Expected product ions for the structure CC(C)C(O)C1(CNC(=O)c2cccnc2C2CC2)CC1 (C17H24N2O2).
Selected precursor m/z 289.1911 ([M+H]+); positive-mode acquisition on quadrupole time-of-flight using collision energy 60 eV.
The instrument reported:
**>30%** 91.0548 117.0583 118.0657 146.0612
**5-30%** 90.0466 92.0524
**<5%** 78.0343 79.0546 89.0392 116.0501 120.0820 128.0510 130.0655 145.0533 145.0772 160.0638
